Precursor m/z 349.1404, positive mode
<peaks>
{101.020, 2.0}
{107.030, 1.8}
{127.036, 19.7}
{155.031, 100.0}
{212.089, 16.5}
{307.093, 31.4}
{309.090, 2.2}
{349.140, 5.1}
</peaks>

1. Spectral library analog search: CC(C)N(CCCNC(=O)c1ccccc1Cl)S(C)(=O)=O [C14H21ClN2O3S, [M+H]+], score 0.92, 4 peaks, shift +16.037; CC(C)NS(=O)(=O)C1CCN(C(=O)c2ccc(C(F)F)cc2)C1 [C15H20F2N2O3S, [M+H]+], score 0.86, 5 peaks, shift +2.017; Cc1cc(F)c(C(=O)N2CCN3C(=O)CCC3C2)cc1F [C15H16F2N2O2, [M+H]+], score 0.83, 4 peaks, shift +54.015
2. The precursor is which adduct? [M+H]+
3. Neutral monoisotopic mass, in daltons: 348.1319
4. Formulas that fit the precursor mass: C10H26ClN4O5P (+0.5 ppm), C17H20N2O6 (+2.8 ppm), C15H22F2N2O3S (+3.5 ppm), C11H21FN8S2 (+4.8 ppm), C22H20O4 (-8.7 ppm); 82 CHNOPSFCl formulas within 10 ppm
5. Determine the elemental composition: C15H22F2N2O3S
6. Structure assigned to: 2,4-difluoro-5-methyl-N-{3-[N-(propan-2-yl)methanesulfonamido]propyl}benzamide
7. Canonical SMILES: c1(C(=O)NCCCN(C(C)C)S(C)(=O)=O)cc(C)c(F)cc1F
8. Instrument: Bruker timsTOF Pro 2
9. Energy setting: stepped 20/40/60 eV
10. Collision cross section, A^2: 172.5
